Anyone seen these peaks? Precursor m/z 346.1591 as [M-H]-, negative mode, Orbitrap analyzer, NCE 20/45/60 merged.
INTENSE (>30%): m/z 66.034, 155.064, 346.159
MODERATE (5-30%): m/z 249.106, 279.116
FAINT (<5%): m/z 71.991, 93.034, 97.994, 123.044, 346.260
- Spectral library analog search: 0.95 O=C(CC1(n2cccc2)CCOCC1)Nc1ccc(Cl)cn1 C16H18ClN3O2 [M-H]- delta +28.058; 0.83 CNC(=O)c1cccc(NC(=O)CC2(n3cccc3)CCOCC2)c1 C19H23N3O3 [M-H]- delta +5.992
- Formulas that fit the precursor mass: C18H25N3O2S (-1.1 ppm), C13H26ClN7S (+1.4 ppm), C10H27ClFN7OS (-1.9 ppm), C13H28F3N3S2 (-3.7 ppm); 25 CHNOPSFCl formulas within 5 ppm
- Based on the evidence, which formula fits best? C18H25N3O2S
- Any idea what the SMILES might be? CC(C)(C)c1csc(NC(=O)CC2(n3cccc3)CCOCC2)n1
